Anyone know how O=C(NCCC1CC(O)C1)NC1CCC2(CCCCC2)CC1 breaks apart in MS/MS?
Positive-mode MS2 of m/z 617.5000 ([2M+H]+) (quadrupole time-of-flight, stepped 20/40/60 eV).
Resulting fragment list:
tall: 309.254 [C18H33N2O2+]
medium: 116.107 [C6H14NO+] 291.243 [C18H31N2O+]
short: 81.069 [C6H9+] 98.097 [C6H12N+] 168.175 [C11H22N+]
CCS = 273.5
